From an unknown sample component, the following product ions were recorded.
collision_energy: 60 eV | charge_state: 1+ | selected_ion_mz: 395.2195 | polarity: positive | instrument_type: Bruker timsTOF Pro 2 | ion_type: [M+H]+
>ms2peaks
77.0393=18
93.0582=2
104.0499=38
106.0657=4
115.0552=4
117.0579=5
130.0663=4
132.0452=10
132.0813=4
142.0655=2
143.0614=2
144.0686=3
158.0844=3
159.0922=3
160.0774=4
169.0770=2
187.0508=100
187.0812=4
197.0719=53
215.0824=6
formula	C21H26N6O2
groups	amide; benzene ring; piperidine; pyrazole
smiles	CCOc1cn(-c2ccccc2)nc1C(=O)N1CCC(c2n[nH]c(CC)n2)CC1
